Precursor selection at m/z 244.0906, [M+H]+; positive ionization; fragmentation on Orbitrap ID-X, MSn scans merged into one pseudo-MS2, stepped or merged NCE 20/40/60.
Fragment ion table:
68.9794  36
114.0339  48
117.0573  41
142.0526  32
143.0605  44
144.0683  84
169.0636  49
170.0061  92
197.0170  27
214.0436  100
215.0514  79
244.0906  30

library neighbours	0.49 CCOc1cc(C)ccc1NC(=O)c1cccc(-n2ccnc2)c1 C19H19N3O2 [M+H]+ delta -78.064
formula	C13H13N3S
precursor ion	C13H14N3S+
groups	benzene ring; pyridine; thiazole
smiles	CCCc1nc2c(N)nc3ccccc3c2s1
